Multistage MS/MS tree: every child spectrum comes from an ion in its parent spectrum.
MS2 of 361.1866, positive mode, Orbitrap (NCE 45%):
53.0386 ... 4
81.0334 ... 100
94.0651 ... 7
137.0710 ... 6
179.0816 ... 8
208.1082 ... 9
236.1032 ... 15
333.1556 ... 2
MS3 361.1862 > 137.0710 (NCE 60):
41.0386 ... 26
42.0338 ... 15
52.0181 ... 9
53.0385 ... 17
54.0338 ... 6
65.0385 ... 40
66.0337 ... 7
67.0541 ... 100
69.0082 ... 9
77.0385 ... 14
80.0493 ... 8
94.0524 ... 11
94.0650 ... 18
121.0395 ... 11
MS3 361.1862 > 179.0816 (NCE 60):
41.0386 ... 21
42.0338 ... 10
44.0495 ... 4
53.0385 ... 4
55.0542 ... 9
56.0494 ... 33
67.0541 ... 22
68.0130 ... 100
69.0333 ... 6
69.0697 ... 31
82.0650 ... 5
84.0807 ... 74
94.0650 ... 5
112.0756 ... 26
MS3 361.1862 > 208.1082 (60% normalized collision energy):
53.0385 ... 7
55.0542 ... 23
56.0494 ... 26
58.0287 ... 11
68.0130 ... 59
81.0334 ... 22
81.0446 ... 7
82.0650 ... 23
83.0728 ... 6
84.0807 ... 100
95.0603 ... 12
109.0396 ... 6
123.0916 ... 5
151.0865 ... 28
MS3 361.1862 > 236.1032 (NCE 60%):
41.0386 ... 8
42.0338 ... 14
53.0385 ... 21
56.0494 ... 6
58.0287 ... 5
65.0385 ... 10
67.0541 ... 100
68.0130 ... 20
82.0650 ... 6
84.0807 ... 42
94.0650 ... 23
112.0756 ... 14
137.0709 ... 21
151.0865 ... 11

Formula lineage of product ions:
C18H25N4O4+ -(C11H16N2O3)-> C7H9N2O+
C18H25N4O4+ -(C9H14N2O2)-> C9H11N2O2+
C18H25N4O4+ -(C8H11NO2)-> C10H14N3O2+
C18H25N4O4+ -(C7H11NO)-> C11H14N3O3+
adduct: [M+H]+
formula: C18H24N4O4
name: 1-(3-ETHYL-1-METHYL-2,6-DIOXO-1,2,3,6-TETRAHYDROPYRIMIDIN-4-YL)-N-[(FURAN-2-YL)METHYL]PIPERIDINE-3-CARBOXAMIDE
smiles: CCn1c(N2CCCC(C(=O)NCc3ccco3)C2)cc(=O)n(C)c1=O
